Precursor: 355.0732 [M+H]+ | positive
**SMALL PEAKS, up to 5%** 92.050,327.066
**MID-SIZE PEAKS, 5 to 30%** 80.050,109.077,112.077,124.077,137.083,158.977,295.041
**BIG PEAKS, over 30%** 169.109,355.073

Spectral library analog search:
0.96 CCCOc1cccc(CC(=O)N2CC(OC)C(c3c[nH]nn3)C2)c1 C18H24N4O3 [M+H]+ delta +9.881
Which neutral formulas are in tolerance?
C15H16Cl2N4O2 (+2.5 ppm), C8H17F3N4O4S2 (+4.5 ppm), C9H17ClF2N2O8 (+5.0 ppm); 142 CHNOPSFCl formulas within 10 ppm
Which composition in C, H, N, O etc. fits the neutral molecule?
C15H16Cl2N4O2
Equivalents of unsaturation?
9
Notes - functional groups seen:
amide; methoxy; benzene ring; pyrrolidine; aryl chloride
Any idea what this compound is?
2-(2,3-dichlorophenyl)-1-[(3S,4S)-3-methoxy-4-(1H-1,2,3-triazol-4-yl)pyrrolidin-1-yl]ethan-1-one
Canonical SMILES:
COC1CN(C(=O)Cc2cccc(Cl)c2Cl)CC1c1c[nH]nn1
Instrument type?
Bruker timsTOF Pro 2
Energy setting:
20 eV
CCS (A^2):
177.8
